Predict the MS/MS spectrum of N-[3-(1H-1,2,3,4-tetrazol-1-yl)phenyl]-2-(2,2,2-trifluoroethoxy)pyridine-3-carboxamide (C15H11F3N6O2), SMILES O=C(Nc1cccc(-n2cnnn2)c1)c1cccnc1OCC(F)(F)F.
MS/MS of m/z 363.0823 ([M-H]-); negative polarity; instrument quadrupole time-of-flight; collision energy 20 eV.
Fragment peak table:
m/z	relative abundance (%)
158.036	37
235.063	68
275.058	27
295.065	13
335.077	22
343.077	16
363.083	100
CCS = 180.1
